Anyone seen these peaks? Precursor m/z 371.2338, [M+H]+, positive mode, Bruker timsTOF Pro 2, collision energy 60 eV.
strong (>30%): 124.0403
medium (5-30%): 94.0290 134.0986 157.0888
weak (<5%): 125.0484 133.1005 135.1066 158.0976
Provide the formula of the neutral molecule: C22H30N2O3
Best-matching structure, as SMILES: N(C(=O)COc1cccnc1OC(C)C)c1c(C(C)C)cccc1C(C)C
